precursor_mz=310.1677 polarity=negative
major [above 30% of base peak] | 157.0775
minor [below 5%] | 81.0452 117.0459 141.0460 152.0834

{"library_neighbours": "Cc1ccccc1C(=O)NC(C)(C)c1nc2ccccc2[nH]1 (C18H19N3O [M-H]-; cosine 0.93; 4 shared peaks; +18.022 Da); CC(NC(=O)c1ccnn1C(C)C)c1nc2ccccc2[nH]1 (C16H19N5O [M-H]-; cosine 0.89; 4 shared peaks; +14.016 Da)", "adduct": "[M-H]-", "candidate_formulas": "C17H21N5O (+1.2 ppm), C16H25NO5 (+5.5 ppm), C13H27ClFN3O2 (-8.4 ppm); 20 CHNOPSFCl formulas within 10 ppm", "formula": "C17H21N5O", "precursor_ion": "C17H20N5O-", "smiles": "CCn1nc(C)cc1C(=O)NC(C)(C)c1nc2ccccc2[nH]1", "instrument": "Bruker timsTOF Pro 2", "collision_energy": "40 eV", "ccs": "183.0"}
